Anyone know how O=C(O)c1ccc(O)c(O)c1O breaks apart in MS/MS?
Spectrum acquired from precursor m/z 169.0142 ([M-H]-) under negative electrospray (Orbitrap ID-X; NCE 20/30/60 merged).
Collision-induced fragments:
- {51.024, 0.13}
- {69.034, 0.09}
- {95.014, 0.10} [C5H3O2-]
- {107.014, 0.27} [C6H3O2-]
- {123.009, 0.24} [C6H3O3-]
- {125.024, 0.27} [C6H5O3-]
- {151.003, 0.94} [C7H3O4-]
- {169.014, 1.00} [C7H5O5-]
